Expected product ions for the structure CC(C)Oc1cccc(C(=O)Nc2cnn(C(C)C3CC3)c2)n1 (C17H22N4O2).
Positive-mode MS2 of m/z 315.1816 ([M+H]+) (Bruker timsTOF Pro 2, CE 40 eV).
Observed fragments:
# m/z (Th)	RA
94.029	100.0
187.062	99.8
122.024	84.2
205.073	17.0
112.040	6.1
69.071	5.2
140.035	2.6
66.035	2.3
255.124	2.3
Ion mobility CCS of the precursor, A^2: 185.6
